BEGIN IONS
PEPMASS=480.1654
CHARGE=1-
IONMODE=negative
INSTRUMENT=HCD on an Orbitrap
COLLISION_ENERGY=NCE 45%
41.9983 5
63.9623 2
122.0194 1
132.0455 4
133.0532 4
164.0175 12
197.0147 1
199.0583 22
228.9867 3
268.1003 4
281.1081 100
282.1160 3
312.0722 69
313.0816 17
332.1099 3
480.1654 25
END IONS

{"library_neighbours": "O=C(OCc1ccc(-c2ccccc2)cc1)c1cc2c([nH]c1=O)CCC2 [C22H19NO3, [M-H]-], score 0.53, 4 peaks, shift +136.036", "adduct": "[M-H]-", "formula": "C27H31NO3S2", "smiles": "CCCCCCS(=O)(=O)NC(=O)c1ccc(CSCc2ccc(-c3ccccc3)cc2)cc1"}
